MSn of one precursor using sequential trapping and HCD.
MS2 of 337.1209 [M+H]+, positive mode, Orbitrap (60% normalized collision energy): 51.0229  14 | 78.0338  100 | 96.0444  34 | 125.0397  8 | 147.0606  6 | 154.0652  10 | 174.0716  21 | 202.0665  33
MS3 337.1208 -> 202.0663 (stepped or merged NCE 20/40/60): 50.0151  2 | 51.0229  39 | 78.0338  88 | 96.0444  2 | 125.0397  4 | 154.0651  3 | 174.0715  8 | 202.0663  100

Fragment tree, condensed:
C17H14FN6O+ -(C5H5N5)-> C12H9FNO+
{"formula": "C17H13FN6O", "smiles": "c1(CNc2ncnc3[nH]ncc23)ccc(Oc2cccnc2)c(F)c1"}
